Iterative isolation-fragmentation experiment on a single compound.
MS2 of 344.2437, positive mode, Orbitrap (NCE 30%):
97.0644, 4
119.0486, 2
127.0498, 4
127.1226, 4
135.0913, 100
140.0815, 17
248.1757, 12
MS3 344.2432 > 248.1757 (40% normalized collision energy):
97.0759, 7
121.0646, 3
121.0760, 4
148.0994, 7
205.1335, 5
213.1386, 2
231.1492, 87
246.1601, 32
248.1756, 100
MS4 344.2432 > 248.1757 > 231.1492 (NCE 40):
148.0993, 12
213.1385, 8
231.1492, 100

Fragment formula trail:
C19H30N5O+ -(C5H8N2)-> C14H22N3O+ -(H3N)-> C14H19N2O+
ADDUCT: [M+H]+
FORMULA: C19H29N5O
SMILES: CCC(CC)n1nc(C)cc1C(=O)N(C)C1CCCc2c1cnn2C
